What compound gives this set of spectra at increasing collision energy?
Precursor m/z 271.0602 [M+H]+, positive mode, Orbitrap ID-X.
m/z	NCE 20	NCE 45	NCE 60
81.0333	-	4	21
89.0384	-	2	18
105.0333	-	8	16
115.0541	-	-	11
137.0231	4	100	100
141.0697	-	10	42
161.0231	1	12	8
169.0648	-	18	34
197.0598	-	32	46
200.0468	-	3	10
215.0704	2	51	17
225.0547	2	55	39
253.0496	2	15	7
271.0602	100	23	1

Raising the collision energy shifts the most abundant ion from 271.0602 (C15H11O5+) to 137.0231 (C7H5O3+).
Exercise: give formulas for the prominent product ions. 253.0496 C15H9O4+; 225.0547 C14H9O3+; 215.0704 C13H11O3+; 197.0598 C13H9O2+; 161.0231 C9H5O3+; 137.0231 C7H5O3+; 105.0333 C7H5O+; 89.0384 C7H5+. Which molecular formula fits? C15H10O5. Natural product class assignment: Shikimates and Phenylpropanoids; Flavonoids; Aurones. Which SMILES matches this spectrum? O=C1C(=Cc2ccc(O)c(O)c2)Oc2cc(O)ccc21. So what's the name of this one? Sulfuretin.
